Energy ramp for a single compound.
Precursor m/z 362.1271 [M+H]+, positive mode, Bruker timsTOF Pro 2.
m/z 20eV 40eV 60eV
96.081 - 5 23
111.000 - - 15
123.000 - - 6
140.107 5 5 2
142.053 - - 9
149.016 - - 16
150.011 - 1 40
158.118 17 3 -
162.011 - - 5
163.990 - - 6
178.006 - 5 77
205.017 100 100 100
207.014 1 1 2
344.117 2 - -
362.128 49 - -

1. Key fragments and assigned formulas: 205.017 C10H6ClN2O+; 158.118 C8H16NO2+; 111.000 C6H4Cl+; 96.081 C6H10N+
2. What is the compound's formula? C18H20ClN3O3
3. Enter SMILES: O=C(O)CCC1CCCN(C(=O)c2c[nH]nc2-c2cccc(Cl)c2)C1
